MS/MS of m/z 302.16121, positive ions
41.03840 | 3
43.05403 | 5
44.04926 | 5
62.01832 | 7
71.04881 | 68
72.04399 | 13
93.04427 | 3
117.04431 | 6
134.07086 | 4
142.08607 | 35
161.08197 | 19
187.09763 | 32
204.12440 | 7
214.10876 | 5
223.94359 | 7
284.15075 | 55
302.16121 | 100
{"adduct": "[M+H]+", "formula": "C15H19N5O2", "fragments": "284.15075 C15H18N5O+; 142.08607 C7H12NO2+; 71.04881 C4H7O+", "groups": "amide; pyrimidine", "smiles": "C1CCOC1C(=O)NCCNc1cc(-n2cccc2)ncn1", "instrument": "Orbitrap ID-X", "collision_energy": "stepped or merged NCE 15/20/30/60"}
